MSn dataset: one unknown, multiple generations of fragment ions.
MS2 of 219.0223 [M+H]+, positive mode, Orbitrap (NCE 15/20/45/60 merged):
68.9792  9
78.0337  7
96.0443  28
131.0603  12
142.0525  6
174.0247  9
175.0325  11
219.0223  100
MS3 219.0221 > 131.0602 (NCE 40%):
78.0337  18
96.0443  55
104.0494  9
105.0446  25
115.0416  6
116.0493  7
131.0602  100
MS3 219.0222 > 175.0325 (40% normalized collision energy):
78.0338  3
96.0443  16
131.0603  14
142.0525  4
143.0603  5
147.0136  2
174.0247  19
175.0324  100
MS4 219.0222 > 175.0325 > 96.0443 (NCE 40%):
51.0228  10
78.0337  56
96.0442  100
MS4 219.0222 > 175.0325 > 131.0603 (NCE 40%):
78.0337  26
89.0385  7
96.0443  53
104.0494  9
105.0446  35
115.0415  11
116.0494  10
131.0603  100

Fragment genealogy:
C10H7N2O2S+ -(CO2)-> C9H7N2S+ -(CS)-> C8H7N2+
FORMULA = C10H6N2O2S
SMILES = c12ccccn1c1cc(C(=O)O)sc1n2
